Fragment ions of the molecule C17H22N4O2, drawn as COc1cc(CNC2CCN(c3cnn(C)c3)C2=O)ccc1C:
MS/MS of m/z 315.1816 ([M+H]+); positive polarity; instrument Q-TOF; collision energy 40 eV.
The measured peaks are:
135.0812:100 105.0705:12 120.0574:9 103.0550:6 79.0552:4 91.0550:4 77.0395:4
CCS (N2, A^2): 185.3
